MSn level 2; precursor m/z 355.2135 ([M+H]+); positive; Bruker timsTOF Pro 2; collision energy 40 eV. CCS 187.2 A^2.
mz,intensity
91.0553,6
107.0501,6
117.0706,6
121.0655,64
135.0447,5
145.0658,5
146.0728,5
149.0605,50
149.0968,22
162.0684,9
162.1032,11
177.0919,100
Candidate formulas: C20H26N4O2 (+1.8 ppm), C15H26F4N4O (+5.5 ppm), C19H30O6 (+5.6 ppm); 41 CHNOPSFCl formulas within 10 ppm
What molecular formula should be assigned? C20H26N4O2
For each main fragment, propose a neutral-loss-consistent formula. 177.0919 C11H13O2+, 162.1032 C9H12N3+, 149.0968 C10H13O+, 149.0605 C9H9O2+, 121.0655 C8H9O+
Loss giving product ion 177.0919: C9H14N4
Substructures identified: methoxy, secondary amine, benzene ring, piperidine, pyrimidine
Putative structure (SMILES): C1CN(c2ncccn2)CCC1NC1CCCOc2ccc(OC)cc21
